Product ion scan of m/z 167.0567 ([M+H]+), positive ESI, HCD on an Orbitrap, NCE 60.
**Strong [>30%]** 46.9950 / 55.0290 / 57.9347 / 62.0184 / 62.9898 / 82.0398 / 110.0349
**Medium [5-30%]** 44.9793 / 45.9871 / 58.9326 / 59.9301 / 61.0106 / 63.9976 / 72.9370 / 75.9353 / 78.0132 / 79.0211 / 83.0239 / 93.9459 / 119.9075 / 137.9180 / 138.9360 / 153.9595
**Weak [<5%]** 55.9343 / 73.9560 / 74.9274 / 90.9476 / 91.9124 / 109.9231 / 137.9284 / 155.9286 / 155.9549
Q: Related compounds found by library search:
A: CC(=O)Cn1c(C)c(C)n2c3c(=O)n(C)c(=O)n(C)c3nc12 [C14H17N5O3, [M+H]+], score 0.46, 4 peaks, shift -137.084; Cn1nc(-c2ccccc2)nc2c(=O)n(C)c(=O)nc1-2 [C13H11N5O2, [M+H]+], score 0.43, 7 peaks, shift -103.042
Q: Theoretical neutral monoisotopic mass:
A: 166.0491
Q: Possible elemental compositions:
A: C6H6N4O2 (+2.1 ppm), C6H14OS2 (+4.9 ppm)
Q: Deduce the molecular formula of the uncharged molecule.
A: C6H6N4O2
Q: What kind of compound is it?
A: Purines and purine derivatives
Q: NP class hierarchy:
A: Alkaloids / Pseudoalkaloids
Q: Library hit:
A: 1-methylxanthine
Q: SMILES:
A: Cn1c(=O)[nH]c2nc[nH]c2c1=O
Q: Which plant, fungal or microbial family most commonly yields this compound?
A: Theaceae
